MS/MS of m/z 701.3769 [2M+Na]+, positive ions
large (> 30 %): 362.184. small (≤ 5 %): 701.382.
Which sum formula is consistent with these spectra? C20H25N3O2. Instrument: Bruker timsTOF Pro 2. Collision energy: stepped 20/40/60 eV. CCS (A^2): 259.7.
